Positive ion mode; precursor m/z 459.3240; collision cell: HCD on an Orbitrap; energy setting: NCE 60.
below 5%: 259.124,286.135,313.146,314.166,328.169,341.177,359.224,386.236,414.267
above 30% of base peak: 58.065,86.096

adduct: [M+H]+
formula: C28H38N6
smiles: Cc1cc(NCCCN(C)C)c2ccc3c(ccc4c(NCCCN(C)C)cc(C)nc43)c2n1
